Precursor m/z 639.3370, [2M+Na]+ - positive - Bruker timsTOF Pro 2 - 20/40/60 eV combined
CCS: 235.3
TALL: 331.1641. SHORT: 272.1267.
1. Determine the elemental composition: C16H24N2O4
2. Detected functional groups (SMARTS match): amide; alcohol; methoxy; tertiary amine; benzene ring; piperidine
3. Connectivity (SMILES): COc1cccc(OCCN2CCCC(O)(CC(N)=O)C2)c1
